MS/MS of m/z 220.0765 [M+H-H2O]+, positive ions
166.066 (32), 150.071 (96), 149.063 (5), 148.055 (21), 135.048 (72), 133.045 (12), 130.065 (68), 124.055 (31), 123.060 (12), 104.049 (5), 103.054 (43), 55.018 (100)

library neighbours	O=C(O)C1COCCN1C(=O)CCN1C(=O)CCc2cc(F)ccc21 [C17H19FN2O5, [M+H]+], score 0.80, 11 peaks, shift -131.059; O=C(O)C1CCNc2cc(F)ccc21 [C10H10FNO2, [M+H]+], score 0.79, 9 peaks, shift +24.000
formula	C12H12FNO3
smiles	O=C(O)CCN1C(=O)CCc2cc(F)ccc21
instrument	Orbitrap ID-X
collision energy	NCE 60%
